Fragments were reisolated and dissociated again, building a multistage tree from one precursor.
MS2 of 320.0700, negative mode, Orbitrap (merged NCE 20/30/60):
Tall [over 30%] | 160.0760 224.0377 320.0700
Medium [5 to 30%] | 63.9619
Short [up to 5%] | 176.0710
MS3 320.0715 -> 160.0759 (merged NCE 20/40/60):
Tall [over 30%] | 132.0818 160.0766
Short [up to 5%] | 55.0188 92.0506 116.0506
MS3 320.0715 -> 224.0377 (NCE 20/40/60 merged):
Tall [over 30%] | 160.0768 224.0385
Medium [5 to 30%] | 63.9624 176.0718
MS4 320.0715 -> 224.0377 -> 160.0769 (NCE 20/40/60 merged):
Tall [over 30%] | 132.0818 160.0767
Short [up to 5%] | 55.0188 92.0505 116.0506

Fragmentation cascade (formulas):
C14H14N3O4S- -(C4H4N2O3S)-> C10H10NO-
C14H14N3O4S- -(C4H4N2O)-> C10H10NO3S- -(O2S)-> C10H10NO-
- So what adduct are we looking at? [M-H]-
- From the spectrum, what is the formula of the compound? C14H15N3O4S
- What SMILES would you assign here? Cc1cc(NS(=O)(=O)c2ccc(N3CCCC3=O)cc2)no1
